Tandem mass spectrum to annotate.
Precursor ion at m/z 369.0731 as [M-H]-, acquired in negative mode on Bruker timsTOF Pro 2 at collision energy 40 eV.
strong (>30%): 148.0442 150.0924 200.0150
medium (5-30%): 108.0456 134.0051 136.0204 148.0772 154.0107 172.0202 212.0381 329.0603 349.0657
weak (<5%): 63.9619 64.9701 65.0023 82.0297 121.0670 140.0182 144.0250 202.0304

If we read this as [M-H]-, the neutral should be 369.0731 + 1.0073 = 370.0804 Da.
Taking C16H16F2N2O4S from the 162 candidates at 10 ppm (+1.3 ppm error, RDBE 9).
The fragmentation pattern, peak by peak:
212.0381 C9H10NO3S-, loss of C7H5F2NO
200.0150 C11H3FNO2-, loss of C5H12FNO2S
172.0202 C10H3FNO-, loss of C6H12FNO3S
154.0107 C7H2F2NO-, loss of C9H13NO3S
148.0442 C5H10NO2S-, loss of C11H5F2NO2
136.0204 C7H3FNO-, loss of C9H12FNO3S
134.0051 C7HFNO-, loss of C9H14FNO3S
Structure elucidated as O=C(Nc1ccc(F)cc1F)c1ccc(S(=O)(=O)N2CCCCC2)o1; its formula is C16H16F2N2O4S.
